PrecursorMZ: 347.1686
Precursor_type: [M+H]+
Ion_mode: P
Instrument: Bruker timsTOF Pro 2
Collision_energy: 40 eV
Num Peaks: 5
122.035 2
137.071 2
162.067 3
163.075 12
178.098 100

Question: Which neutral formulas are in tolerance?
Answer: C18H20F2N4O (+2.3 ppm), C10H19FN10O3 (-3.6 ppm), C18H23FN4S (-4.1 ppm), C11H17F3N10 (+6.8 ppm), C17H28Cl2N2O (+10.0 ppm); 56 CHNOPSFCl formulas within 10 ppm
Question: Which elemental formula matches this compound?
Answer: C18H20F2N4O
Question: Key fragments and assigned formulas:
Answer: 178.098 C9H12N3O+; 163.075 C8H9N3O+
Question: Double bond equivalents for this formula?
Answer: 10
Question: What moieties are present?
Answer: urea; benzene ring; pyrimidine; aryl fluoride
Question: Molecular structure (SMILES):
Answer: C1Cc2c(F)ccc(F)c2CN1C(=O)Nc1cnc(C(C)(C)C)nc1
